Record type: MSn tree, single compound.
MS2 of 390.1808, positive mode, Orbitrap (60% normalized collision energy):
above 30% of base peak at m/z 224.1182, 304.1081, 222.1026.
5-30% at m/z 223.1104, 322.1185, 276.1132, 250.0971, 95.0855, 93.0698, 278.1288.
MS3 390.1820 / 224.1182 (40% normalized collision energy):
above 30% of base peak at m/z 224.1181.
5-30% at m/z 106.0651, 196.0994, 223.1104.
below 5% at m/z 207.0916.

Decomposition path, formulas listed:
C23H24N3O3+, minus C9H10O3 gives C14H14N3+
adduct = [M+H]+
formula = C23H23N3O3
smiles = c1(-c2cn3cccc(C)c3n2)ccc(NC(=O)C2CC(C)=CCC2C(=O)O)cc1
